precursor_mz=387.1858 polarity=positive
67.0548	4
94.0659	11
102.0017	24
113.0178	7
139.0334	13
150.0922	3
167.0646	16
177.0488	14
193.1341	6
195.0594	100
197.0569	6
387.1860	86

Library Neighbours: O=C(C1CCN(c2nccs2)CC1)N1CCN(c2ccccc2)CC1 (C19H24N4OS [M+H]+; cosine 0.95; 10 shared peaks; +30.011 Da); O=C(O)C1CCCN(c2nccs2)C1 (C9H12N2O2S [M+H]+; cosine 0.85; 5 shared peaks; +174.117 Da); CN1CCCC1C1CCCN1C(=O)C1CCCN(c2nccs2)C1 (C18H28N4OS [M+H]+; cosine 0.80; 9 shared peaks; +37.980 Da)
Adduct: [M+H]+
Formula: C20H26N4O2S
Smiles: COc1ccccc1N1CCN(C(=O)C2CCN(c3nccs3)CC2)CC1
Instrument: Bruker timsTOF Pro 2
Collision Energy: stepped 20/40/60 eV
Ccs: 195.3
